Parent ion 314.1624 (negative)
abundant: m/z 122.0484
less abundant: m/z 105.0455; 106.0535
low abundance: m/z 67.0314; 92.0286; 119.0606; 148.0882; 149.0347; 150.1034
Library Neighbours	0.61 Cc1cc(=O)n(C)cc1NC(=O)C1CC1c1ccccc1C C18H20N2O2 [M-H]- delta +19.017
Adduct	[M-H]-
Formula	C16H21N5O2
Fragments	150.1034 C8H12N3-; 119.0606 C7H7N2-; 106.0535 C6H6N2-; 105.0455 C6H5N2-
Smiles	COc1ncc(C)cc1NC(=O)N1CCCCC1c1cn[nH]c1
Instrument	Bruker timsTOF Pro 2
Collision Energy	60 eV
Ccs	178.9
